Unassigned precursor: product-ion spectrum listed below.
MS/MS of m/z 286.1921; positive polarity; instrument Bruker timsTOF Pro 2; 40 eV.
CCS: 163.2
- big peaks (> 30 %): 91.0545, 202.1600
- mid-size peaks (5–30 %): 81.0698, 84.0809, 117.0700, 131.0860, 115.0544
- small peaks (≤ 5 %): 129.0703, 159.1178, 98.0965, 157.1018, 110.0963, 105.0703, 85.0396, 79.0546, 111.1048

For [M+H]+ the neutral molecule weighs 286.1921 - 1.0073 = 285.1848.
Mass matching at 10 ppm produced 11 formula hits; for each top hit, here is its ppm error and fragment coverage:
C14H24FN3O2 -1.5 ppm, 68%
C17H23N3O +2.5 ppm, 100%
C15H28NO2P -3.3 ppm, 67%
C10H20FN9 +7.9 ppm, 95%
C14H27N3OS -9.3 ppm, 68%
Formula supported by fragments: C17H23N3O, +2.5 ppm, RDBE 8.
Fragment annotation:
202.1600 C14H20N+, loss of C3H4N2O
117.0700 C9H9+, loss of C8H15N3O
91.0545 C7H7+, loss of C10H17N3O; benzyl/tropylium
84.0809 C5H10N+, loss of C12H14N2O
81.0698 C6H9+, loss of C11H15N3O
Putative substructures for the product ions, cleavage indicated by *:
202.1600 *CN(C)C1CCCC1Cc1ccccc1
117.0700 *CC(*)Cc1ccccc1
91.0545 *Cc1ccccc1
81.0698 *CC1CCCC1*
We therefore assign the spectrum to Cc1nnc(CN(C)C2CCCC2Cc2ccccc2)o1, a compound of formula C17H23N3O.
